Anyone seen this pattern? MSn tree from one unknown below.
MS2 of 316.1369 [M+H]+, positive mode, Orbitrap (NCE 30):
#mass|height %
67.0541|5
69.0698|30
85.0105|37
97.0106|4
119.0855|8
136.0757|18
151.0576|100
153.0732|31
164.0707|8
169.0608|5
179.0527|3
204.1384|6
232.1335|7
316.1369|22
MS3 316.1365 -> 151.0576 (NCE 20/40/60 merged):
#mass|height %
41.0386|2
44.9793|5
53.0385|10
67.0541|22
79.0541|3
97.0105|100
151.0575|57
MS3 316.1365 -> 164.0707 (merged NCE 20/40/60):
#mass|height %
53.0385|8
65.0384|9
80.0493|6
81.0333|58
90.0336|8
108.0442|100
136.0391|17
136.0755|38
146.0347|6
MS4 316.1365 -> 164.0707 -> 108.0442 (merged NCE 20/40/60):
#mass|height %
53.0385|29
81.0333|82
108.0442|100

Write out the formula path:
C18H22NO2S+ -(C9H11NO2)-> C9H11S+
C18H22NO2S+ -(C9H12S)-> C9H10NO2+ -(C3H4O)-> C6H6NO+
{"formula": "C18H21NO2S", "smiles": "CCOc1ccc(NC(=O)C2(c3cccs3)CCCC2)cc1"}
